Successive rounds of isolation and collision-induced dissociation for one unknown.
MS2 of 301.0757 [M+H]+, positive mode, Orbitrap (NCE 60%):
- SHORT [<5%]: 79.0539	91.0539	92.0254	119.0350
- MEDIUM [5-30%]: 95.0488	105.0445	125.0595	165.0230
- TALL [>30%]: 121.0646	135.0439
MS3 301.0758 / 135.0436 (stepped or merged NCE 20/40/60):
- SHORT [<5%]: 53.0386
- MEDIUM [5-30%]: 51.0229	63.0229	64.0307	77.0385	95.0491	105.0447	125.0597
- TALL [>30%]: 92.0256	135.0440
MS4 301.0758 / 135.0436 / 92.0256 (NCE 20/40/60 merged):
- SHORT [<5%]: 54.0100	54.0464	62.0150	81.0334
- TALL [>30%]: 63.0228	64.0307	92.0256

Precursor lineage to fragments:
C14H13N4O2S+, minus C6H6N4S gives C8H7O2+, minus C2H3O gives C6H4O+
- Chemical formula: C14H12N4O2S
- Canonical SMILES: COc1ccc(C(=O)CSc2ncnc3nc[nH]c23)cc1
